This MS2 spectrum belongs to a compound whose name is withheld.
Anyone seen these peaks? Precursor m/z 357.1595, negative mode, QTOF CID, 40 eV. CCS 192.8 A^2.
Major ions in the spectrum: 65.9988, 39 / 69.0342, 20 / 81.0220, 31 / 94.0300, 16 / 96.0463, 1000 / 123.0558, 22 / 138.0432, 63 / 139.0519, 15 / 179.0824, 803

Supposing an [M-H]- ion, M works out to 357.1595 + 1.0073 = 358.1668 Da.
65 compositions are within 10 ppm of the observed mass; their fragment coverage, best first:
C15H26N4O4S -2.0 ppm, 100%
C17H27ClN2O4 +2.3 ppm, 100%
C23H22N2O2 -3.8 ppm, 100%
Result: C23H22N2O2 (-3.8 ppm, RDBE 14). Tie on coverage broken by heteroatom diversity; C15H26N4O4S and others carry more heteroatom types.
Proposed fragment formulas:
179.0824 C9H11N2O2-, loss of C14H10
138.0432 C6H6N2O2-, loss of C17H15
96.0463 C5H6NO-, loss of C18H15NO
81.0220 C4H3NO-, loss of C19H18NO
With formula C23H22N2O2, the structure that explains the spectrum is Cc1noc(C)c1C(=O)NCC1CC2c3ccccc3C1c1ccccc12.
